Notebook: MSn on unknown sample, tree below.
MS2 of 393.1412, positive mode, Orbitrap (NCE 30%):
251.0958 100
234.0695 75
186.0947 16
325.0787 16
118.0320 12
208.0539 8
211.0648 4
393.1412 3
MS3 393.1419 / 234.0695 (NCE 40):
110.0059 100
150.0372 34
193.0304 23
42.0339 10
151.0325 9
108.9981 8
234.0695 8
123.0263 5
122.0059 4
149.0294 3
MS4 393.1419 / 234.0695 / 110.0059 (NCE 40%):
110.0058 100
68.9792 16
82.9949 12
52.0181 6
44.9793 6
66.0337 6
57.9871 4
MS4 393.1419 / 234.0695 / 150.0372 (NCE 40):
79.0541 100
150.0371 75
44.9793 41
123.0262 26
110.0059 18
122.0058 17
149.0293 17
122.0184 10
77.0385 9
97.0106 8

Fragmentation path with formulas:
C18H25N4O2S2+, minus C7H13NOS gives C11H12N3OS+, minus C6H8N2O gives C5H4NS+
Q: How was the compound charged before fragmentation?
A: [M+H]+
Q: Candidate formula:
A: C18H24N4O2S2
Q: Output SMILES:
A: O=C(CSC1CCCC1)NCCn1nc(-c2cccs2)n(C2CC2)c1=O
